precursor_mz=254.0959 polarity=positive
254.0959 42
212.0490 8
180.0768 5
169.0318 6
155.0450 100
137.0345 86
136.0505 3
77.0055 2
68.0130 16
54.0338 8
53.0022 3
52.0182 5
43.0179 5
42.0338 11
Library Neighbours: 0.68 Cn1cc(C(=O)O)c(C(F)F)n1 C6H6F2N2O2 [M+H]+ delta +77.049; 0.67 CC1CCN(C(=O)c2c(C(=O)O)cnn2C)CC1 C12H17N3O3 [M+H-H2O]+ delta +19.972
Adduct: [M+H]+
Neutral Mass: 253.0885
Formula: C11H15N3O2S
Fragments: 137.0345 C6H5N2O2+, 68.0130 C3H2NO+, 42.0338 C2H4N+
Smiles: CC1CSCCN1C(=O)c1cc2n(n1)CCO2
Instrument: Orbitrap ID-X, MSn scans merged into one pseudo-MS2
Collision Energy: merged NCE 20/30/40/60
